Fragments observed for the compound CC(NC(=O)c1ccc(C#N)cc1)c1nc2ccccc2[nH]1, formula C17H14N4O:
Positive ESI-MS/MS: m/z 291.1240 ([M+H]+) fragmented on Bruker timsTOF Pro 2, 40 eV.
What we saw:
92.049	12	C6H6N+
102.034	3	C7H4N+
119.061	4	C7H7N2+
130.028	11	C8H4NO+
145.076	100	C9H9N2+
